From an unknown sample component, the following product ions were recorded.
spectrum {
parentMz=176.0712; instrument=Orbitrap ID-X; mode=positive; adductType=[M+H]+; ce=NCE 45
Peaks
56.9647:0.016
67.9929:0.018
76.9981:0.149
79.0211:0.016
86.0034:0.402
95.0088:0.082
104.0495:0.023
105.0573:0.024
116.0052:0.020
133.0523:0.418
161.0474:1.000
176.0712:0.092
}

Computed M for [M+H]+: 176.0712 - 1.0073 = 175.0639
Mass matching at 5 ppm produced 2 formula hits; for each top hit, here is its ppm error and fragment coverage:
C7H10FNO3 -3.1 ppm, 19%
C10H9NO2 +3.4 ppm, 68%
Second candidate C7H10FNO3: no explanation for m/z 133.0523. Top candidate C10H9NO2: C8H7NO+.
Going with C10H9NO2 here - most fragments fit it, +3.4 ppm off, RDBE 7.
My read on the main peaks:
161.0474 C9H7NO2+, loss of a methyl radical (CH3)
133.0523 C8H7NO+, loss of C2H3O
Hit: 4-methoxy-2h-isoquinolin-1-one, C10H9NO2, COc1c[nH]c(=O)c2ccccc12
Is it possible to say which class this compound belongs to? Organoheterocyclic compounds > Isoquinolines and derivatives > Isoquinolones and derivatives
